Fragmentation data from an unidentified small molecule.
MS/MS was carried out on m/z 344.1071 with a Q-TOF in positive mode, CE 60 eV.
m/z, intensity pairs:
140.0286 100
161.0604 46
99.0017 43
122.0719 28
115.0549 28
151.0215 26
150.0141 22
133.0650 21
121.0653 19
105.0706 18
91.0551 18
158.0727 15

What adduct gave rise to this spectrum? [M+H]+
State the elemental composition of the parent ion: C17H18N3O3S+
Formula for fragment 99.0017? C3H3N2S+
From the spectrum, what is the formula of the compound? C17H17N3O3S
List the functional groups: phenol, thioether, benzene ring
Translate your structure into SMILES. C=CCn1c(C)nnc1SCc1cc(=O)oc2c(C)c(O)ccc12
